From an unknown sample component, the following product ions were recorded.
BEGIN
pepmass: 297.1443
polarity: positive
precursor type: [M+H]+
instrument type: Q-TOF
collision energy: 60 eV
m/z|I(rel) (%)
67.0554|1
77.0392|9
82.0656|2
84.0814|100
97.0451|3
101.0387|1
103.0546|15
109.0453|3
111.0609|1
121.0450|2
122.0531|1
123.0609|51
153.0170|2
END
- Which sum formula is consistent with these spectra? C15H21FN2OS
- Output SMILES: CSCc1cc(F)ccc1CNC(=O)C1CCCCN1
- State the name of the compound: (2S)-N-({4-fluoro-2-[(methylsulfanyl)methyl]phenyl}methyl)piperidine-2-carboxamide
